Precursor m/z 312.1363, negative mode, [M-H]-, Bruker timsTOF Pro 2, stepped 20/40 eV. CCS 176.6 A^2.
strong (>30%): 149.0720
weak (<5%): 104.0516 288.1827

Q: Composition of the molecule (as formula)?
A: C17H19N3O3
Q: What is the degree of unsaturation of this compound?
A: 10
Q: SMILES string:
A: COC(=O)CC(NC(=O)CCc1ccncc1)c1ccncc1
Q: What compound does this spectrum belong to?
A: methyl 3-(pyridin-4-yl)-3-[3-(pyridin-4-yl)propanamido]propanoate
